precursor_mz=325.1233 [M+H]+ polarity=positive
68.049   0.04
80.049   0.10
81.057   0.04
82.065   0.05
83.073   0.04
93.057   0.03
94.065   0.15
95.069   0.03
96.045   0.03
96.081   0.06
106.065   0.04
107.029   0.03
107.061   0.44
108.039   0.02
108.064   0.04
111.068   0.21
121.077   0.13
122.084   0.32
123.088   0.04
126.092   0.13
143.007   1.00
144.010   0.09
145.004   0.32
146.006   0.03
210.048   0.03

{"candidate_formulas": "C15H18ClFN4O (+2.2 ppm), C7H16F4N6O4 (-2.8 ppm), C10H18F2N6O2S (-6.1 ppm), C16H13FN6O (+7.8 ppm), C9H21N6O3PS (+8.3 ppm); 57 CHNOPSFCl formulas within 10 ppm", "formula": "C15H18ClFN4O", "precursor_ion": "C15H19ClFN4O+", "fragments": "143.007 C7H5ClF+, 122.084 C7H10N2+, 107.061 C6H7N2+", "smiles": "COC1CN(Cc2c(F)cccc2Cl)CC1c1cn(C)nn1", "instrument": "Bruker timsTOF Pro 2", "collision_energy": "40 eV", "ccs": "168.8"}
